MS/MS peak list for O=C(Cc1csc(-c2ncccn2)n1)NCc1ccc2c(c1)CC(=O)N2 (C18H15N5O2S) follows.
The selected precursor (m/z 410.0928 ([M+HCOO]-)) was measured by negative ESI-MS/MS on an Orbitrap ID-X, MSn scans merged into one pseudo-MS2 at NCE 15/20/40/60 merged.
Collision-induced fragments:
41.9982;0.358
44.9977;0.208
144.0452;0.387
219.0340;0.080
364.0871;1.000
